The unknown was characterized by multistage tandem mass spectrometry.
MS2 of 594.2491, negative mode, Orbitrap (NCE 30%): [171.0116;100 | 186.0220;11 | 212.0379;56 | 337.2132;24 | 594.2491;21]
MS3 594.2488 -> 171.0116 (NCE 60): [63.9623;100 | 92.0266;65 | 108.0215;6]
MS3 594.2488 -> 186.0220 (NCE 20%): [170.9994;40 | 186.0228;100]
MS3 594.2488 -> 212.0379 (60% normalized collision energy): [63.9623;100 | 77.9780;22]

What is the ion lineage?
C29H36N7O5S- -(C22H29N7O2)-> C7H7O3S-
C29H36N7O5S- -(C22H28N6O2)-> C7H8NO3S-
C29H36N7O5S- -(C20H26N6O2)-> C9H10NO3S-
Adduct	[M-H]-
Formula	C29H37N7O5S
Class	Organoheterocyclic compounds / Diazanaphthalenes
Smiles	c1cc(OC)ccc1S(=O)(=O)NC(CNc1nc(C)nc(N2CCC(c3ccc4c(n3)NCCC4)CC2)c1C)C(=O)O
